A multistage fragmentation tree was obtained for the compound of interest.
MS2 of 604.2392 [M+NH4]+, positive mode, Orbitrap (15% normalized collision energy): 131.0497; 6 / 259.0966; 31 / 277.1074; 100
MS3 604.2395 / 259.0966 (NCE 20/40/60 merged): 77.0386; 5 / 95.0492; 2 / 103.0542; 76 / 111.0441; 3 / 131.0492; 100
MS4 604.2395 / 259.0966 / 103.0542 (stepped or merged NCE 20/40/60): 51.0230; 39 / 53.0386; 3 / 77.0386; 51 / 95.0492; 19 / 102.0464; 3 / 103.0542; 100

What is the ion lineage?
C30H38NO12+, minus C15H23NO8 gives C15H15O4+, minus C7H8O4 gives C8H7+
formula	C30H34O12
smiles	CC1OC(OCC2OC(OC(=O)C=Cc3ccccc3)C(O)C(O)C2O)C(OC(=O)C=Cc2ccccc2)C(O)C1O
